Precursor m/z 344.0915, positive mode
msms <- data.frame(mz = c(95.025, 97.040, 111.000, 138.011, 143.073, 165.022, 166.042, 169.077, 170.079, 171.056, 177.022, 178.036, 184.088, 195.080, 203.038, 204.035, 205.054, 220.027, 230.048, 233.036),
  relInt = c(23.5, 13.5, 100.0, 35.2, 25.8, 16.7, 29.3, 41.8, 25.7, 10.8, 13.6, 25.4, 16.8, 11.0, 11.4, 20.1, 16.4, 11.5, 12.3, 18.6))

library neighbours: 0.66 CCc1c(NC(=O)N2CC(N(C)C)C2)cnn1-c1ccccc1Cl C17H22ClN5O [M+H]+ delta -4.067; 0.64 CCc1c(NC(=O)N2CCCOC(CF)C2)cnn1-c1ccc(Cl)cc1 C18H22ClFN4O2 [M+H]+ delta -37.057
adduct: [M+H]+
neutral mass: 343.0836
formula: C16H14ClN5O2
smiles: CCc1c(NC(=O)c2ccc(=O)[nH]n2)cnn1-c1cccc(Cl)c1
instrument: Bruker timsTOF Pro 2
collision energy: 60 eV
ccs: 185.7
